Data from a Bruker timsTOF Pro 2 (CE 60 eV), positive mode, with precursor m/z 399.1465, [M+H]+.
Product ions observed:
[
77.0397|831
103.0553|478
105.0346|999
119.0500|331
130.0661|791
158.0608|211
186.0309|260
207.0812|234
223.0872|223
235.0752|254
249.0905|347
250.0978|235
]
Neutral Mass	398.1379
Precursor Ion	C23H19N4O3+
Fragments	250.0978 C15H12N3O+; 186.0309 C9H4N3O2+; 158.0608 C10H8NO+; 130.0661 C9H8N+; 105.0346 C7H5O+; 77.0397 C6H5+
Diagnostic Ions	105.0346 = benzoyl, 77.0397 = phenyl
Formula	C23H18N4O3
Rdbe	17
Groups	amide, benzene ring, pyridine
Smiles	Cc1ccc(-c2ocnc2C(=O)Nc2ccc(NC(=O)c3ccccc3)nc2)cc1
